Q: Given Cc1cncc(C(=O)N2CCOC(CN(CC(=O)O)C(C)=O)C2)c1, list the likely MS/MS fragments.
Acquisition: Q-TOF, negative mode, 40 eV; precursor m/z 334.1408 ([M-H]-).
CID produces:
72.0461 40
74.0249 4
86.0254 7
86.0622 6
92.0508 100
110.0622 2
134.0602 2
135.0561 3
136.0401 65
147.0564 3
148.0644 5
149.0714 12
157.0768 3
161.0714 7
177.0673 19
179.0828 76
193.0621 6
197.0939 3
248.1397 3
292.1313 70
